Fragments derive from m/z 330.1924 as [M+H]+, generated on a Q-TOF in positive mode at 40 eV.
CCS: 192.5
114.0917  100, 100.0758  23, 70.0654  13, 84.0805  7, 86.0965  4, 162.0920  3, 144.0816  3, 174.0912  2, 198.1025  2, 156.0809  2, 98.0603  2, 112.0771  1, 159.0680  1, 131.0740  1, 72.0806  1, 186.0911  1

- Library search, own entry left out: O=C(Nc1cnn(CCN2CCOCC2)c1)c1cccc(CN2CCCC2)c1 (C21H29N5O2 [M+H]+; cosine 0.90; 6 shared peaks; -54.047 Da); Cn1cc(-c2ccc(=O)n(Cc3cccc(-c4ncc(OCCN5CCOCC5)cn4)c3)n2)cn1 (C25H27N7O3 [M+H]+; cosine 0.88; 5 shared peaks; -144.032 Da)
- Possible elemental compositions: C17H23N5O2 (-0.2 ppm), C9H25ClFN9O (-1.0 ppm), C12H24ClN9 (+2.4 ppm), C17H28FNO2S (+8.0 ppm); 25 CHNOPSFCl formulas within 10 ppm
- MolecularFormula: C17H23N5O2
- Assign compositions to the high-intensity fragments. 114.0917 C6H12NO+, 100.0758 C5H10NO+, 86.0965 C5H12N+, 84.0805 C5H10N+, 70.0654 C4H8N+
- Identify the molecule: N-(2,6-dimethylphenyl)-1-[2-(morpholin-4-yl)ethyl]-1H-1,2,3-triazole-4-carboxamide
- SMILES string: Cc1cccc(C)c1NC(=O)c1cn(CCN2CCOCC2)nn1
